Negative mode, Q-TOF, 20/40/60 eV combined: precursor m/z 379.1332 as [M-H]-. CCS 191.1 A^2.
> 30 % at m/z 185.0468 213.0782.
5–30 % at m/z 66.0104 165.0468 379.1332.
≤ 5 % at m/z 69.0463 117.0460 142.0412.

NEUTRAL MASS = 380.1397
FORMULA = C19H17FN6O2
PRECURSOR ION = C19H16FN6O2-
SMILES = c1cc(C(N)=O)c(F)cc1NCc1nnc2n(CC)c(=O)c3ccccc3n12
